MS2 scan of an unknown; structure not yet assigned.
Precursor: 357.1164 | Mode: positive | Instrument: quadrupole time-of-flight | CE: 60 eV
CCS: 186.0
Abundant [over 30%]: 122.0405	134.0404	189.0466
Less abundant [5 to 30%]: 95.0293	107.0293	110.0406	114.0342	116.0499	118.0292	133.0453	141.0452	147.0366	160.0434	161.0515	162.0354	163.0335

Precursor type [M+H]+; M(neutral) = 357.1164 - 1.0073 = 356.1091 Da.
My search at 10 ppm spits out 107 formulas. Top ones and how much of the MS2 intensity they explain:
C11H14F2N10S -0.1 ppm, 100%
C15H15F3N4O3 -1.4 ppm, 100%
C18H14F2N4O2 +1.8 ppm, 100%
Fragment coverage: C18H14F2N4O2 equals C11H14F2N10S. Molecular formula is C18H14F2N4O2 (+1.8 ppm, RDBE 13).
Main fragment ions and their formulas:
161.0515 C9H6FN2+, loss of C9H9FN2O2
160.0434 C9H5FN2+, loss of C9H10FN2O2
141.0452 C9H5N2+, loss of C9H10F2N2O2
134.0404 C8H5FN+, loss of C10H10FN3O2
122.0405 C7H5FN+, loss of C11H10FN3O2
118.0292 C7H4NO+, loss of C11H11F2N3O
116.0499 C8H6N+, loss of C10H9F2N3O2
114.0342 C8H4N+, loss of C10H11F2N3O2
95.0293 C6H4F+, loss of C12H11FN4O2
Rough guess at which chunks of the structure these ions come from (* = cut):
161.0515 *c1cnn(-c2ccccc2F)c1
160.0434 *c1cnn(-c2ccccc2F)c1
141.0452 *c1cnn(-c2ccccc2*)c1
95.0293 *c1ccccc1F
Identity: N-(3-acetamido-4-fluorophenyl)-1-(2-fluorophenyl)-1H-pyrazole-4-carboxamide, C18H14F2N4O2, structure C(C)(=O)Nc1cc(NC(=O)c2cnn(-c3ccccc3F)c2)ccc1F.
